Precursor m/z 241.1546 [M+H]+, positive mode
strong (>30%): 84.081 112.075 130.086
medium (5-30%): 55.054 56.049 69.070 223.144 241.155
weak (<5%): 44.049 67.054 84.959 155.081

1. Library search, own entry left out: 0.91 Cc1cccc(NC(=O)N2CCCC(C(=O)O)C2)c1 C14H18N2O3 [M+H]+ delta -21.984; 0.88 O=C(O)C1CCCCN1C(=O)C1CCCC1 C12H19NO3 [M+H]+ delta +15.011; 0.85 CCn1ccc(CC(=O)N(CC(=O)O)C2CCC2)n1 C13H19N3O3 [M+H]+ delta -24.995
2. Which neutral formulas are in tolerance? C12H20N2O3 (-0.3 ppm), C10H22F2N2S (+0.6 ppm), C7H21ClN6O (+3.3 ppm), C6H21N6O2P (+4.0 ppm)
3. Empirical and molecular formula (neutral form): C12H20N2O3
4. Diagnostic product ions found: 84.081 = tetrahydropyridinium (piperidine type)
5. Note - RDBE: 4
6. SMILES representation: O=C(O)C1CCCN(C(=O)NC2CCCC2)C1
7. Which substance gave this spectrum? 1-(cyclopentylcarbamoyl)piperidine-3-carboxylic acid
8. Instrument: Orbitrap ID-X
9. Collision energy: stepped or merged NCE 20/30/60
